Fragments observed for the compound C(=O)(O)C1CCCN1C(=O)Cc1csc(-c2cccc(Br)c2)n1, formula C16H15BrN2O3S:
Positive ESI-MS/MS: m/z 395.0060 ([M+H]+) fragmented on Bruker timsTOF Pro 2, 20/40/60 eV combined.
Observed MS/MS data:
70.066:21 116.071:22 181.961:6 251.948:78 279.943:12 297.954:14 349.001:31 395.006:100
Collision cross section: 181.6
